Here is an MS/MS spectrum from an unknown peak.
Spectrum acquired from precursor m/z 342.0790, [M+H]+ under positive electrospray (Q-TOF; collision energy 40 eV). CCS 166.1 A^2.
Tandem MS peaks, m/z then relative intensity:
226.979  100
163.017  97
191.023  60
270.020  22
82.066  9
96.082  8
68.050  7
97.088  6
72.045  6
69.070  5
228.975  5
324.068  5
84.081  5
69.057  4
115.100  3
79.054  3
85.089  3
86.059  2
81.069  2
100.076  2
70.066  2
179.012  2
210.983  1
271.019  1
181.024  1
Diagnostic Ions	84.081 = tetrahydropyridinium (piperidine type)
Formula	C13H15F4NO3S
Rdbe	5
Smiles	O=S(=O)(c1ccc(F)c(C(F)(F)F)c1)N1CCCC(CO)C1
